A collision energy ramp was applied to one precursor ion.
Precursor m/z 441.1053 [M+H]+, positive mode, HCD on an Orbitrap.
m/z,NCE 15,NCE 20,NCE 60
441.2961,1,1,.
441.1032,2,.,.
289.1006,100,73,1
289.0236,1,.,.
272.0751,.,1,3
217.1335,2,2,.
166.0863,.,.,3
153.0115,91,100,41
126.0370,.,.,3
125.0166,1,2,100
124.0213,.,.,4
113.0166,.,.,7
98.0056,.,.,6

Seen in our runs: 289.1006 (C15H17N2O2S+) tops the low-energy scan, 125.0166 (C5H5N2S+) tops the high-energy scan.
- Note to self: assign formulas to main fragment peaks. 289.1006 C15H17N2O2S+; 153.0115 C6H5N2OS+; 125.0166 C5H5N2S+
- What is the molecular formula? C21H20N4O3S2
- Translate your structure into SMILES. COc1cccc(C2CC(c3cccs3)=NN2C(=O)CSc2ncccn2)c1OC
